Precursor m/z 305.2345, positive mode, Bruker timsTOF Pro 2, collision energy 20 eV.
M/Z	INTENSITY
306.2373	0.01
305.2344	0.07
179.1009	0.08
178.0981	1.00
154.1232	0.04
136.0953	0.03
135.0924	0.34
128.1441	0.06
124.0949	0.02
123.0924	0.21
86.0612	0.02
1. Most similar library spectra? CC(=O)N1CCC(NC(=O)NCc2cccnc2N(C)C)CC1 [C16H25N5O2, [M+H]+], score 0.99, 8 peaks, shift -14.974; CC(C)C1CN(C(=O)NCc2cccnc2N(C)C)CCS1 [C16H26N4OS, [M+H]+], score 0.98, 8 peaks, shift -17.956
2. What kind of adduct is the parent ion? [M+H]+
3. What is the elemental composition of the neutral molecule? C17H28N4O
4. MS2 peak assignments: 178.0981 C9H12N3O+, 154.1232 C9H16NO+, 135.0924 C8H11N2+, 128.1441 C8H18N+, 123.0924 C7H11N2+
5. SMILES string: CN(C)c1ncccc1CNC(=O)N(CC1CCC1)C(C)C
6. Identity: 3-(cyclobutylmethyl)-1-{[2-(dimethylamino)pyridin-3-yl]methyl}-3-(propan-2-yl)urea
